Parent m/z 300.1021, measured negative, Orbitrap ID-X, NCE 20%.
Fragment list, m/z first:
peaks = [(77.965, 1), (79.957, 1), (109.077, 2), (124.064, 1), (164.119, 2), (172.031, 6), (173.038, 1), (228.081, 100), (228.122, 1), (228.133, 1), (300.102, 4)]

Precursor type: [M-H]-
Give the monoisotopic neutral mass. 301.1096
What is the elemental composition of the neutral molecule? C12H19N3O4S
Resolved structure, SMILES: CC(C)c1ncc(S(=O)(=O)N(CCC(=O)O)C2CC2)[nH]1
